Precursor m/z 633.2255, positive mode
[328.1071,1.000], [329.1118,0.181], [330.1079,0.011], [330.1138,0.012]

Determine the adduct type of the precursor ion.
[2M+Na]+
Best-fit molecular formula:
C15H16FN3O3
Assign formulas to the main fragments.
328.1071 C15H16FN3NaO3+
Instrument:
Bruker timsTOF Pro 2
Energy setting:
20 eV
Collision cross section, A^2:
242.9
